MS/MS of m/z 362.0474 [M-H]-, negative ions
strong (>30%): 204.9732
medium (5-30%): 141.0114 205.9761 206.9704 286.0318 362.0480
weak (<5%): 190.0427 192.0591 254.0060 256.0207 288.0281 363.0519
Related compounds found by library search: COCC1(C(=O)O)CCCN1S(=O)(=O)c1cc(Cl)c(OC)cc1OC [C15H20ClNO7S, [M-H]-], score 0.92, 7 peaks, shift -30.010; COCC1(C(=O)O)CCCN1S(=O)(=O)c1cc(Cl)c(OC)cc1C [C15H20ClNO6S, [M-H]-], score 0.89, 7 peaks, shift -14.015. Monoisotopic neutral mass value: 363.0543. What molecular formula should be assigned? C14H18ClNO6S. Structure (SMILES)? S(=O)(=O)(c1ccc(Cl)cc1OC)N1CCCC1(COC)C(=O)O. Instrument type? Bruker timsTOF Pro 2. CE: 20 eV. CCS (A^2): 173.5.
